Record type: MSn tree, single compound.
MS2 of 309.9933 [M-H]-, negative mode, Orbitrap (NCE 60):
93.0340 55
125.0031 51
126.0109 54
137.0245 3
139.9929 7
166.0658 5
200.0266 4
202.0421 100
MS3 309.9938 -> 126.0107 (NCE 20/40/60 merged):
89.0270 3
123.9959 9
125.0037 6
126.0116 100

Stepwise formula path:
C13H9ClNO4S- -(C7H4O4S)-> C6H5ClN-
{"formula": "C13H10ClNO4S", "smiles": "O=C(O)c1ccc(S(=O)(=O)Nc2ccc(Cl)cc2)cc1"}
